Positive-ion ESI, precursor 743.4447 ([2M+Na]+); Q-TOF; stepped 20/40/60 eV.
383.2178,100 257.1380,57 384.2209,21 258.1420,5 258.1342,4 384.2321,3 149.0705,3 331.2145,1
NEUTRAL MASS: 360.2274
FORMULA: C18H28N6O2
FRAGMENTS: 258.1342 C13H16N5O+, 257.1380 C12H18N4NaO+
SMILES: Cc1nn(C)c(C)c1C1C(NCc2noc(C(C)(C)C)n2)CC(=O)N1C
